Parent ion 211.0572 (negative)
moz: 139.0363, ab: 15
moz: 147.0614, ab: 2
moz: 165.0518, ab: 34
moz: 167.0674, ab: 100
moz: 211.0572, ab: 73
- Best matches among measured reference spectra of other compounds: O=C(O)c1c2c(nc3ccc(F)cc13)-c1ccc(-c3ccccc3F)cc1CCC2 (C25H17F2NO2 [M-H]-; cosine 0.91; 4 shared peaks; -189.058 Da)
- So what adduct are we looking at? [M-H]-
- Possible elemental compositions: C11H10F2O2 (-1.9 ppm), C6H11ClF2N4 (+2.1 ppm), C7H17O3PS (+4.1 ppm); 6 CHNOPSFCl formulas within 5 ppm
- Deduce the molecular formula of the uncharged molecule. C11H10F2O2
- Note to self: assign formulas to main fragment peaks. 167.0674 C10H9F2-, 165.0518 C10H7F2-, 139.0363 C8H5F2-
- Putative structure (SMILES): CC1(c2ccc(F)c(F)c2)CC1C(=O)O
- Which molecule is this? 2-(3,4-difluorophenyl)-2-methylcyclopropane-1-carboxylic acid
- MS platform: Orbitrap ID-X
- CE: NCE 20%
